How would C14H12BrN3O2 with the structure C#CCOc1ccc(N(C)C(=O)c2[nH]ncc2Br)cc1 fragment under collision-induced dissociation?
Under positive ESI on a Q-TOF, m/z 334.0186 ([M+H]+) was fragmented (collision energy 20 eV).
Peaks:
<mz>122.061 123.067 161.084 162.092 172.935 334.019</mz>
<intensity>3 2 9 100 81 59</intensity>
